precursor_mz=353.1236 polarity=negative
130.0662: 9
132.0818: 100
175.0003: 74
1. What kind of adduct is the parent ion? [M-H]-
2. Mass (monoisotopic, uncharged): 354.1304
3. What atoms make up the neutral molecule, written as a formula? C16H17F3N4O2
4. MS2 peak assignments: 132.0818 C9H10N-, 130.0662 C9H8N-
5. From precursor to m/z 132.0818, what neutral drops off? C7H6F3N3O2
6. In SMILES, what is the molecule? Cn1cc(NC(=O)N2CCOCC2c2ccccc2)c(C(F)(F)F)n1
7. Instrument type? Bruker timsTOF Pro 2
8. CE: 40 eV
9. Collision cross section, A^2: 180.9
